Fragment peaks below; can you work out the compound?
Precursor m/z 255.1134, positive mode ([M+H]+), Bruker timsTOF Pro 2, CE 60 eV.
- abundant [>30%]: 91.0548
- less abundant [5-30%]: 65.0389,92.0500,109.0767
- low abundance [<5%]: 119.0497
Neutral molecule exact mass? 254.1055. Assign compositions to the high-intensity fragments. 119.0497 C8H7O+; 109.0767 C6H9N2+; 92.0500 C6H6N+; 91.0548 C7H7+; 65.0389 C5H5+. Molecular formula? C15H14N2O2. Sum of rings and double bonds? 10. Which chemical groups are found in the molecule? amide, benzene ring, pyridine. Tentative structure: Cc1cccc(NC(=O)C2COc3ccccc32)n1.
